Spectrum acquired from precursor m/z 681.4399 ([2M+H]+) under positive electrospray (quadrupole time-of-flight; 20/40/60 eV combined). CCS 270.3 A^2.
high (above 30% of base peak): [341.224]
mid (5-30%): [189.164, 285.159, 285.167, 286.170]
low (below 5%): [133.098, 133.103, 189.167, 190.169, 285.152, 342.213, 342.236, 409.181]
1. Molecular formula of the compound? C21H28N2O2
2. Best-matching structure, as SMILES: Cc1cc(C(C)(C)C)cc(C)c1CCNC(=O)c1ccn(C)c(=O)c1
